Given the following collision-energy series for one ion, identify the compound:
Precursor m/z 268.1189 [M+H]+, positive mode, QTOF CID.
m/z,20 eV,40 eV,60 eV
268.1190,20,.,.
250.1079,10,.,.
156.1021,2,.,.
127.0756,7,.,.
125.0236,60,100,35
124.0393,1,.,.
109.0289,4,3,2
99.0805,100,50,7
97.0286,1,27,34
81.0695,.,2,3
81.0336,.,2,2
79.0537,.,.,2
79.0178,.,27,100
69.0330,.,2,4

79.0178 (C5H3O+) becomes the base peak at high energy, while 99.0805 (C6H11O+) holds that role at low energy.
- Determine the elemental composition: C13H17NO5
- Canonical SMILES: CC1(C(=O)NCc2ccc(C(=O)O)o2)CCCOC1
